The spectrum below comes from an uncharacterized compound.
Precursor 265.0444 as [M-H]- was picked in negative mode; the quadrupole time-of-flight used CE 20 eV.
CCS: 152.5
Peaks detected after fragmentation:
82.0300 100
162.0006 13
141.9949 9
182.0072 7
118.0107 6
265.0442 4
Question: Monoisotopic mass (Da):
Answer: 266.0514
Question: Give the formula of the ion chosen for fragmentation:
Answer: C9H8F3N2O4-
Question: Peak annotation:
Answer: 162.0006 C5H2F2NO3-; 141.9949 C5HFNO3-; 82.0300 C4H4NO-
Question: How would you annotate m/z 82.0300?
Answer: C4H4NO-
Question: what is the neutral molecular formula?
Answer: C9H9F3N2O4
Question: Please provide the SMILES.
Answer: o1nc(C(=O)NC(CC(=O)O)C(F)(F)F)cc1C
Question: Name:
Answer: 4,4,4-trifluoro-3-[(5-methyl-1,2-oxazol-3-yl)formamido]butanoic acid
